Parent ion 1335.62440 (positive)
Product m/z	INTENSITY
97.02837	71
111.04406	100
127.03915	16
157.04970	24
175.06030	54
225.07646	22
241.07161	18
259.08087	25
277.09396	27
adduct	[M+H]+
formula	C63H98O30
fragments	175.06030 C7H11O5+, 157.04970 C7H9O4+, 127.03915 C6H7O3+, 97.02837 C5H5O2+
class	Prenol lipids / Triterpenoids
np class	Terpenoids > Triterpenoids > Oleanane triterpenoids
smiles	CC1OC2OC3C(OCC(O)C3O)OC(=O)C34CCC(C)(C)CC3C3=CCC5C6(C)CC(O)C(OC7OC(CO)C(O)C(O)C7OC7OCC(OC(=O)CC(C)(O)CC(=O)OC1C(OC1OCC(O)C(O)C1O)C2O)C(O)C7O)C(C)(CO)C6CCC5(C)C3(C)CC4O
name	Tubeimoside II
reported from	Bolbostemma paniculatum
instrument	Orbitrap ID-X
collision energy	20% (normalized)
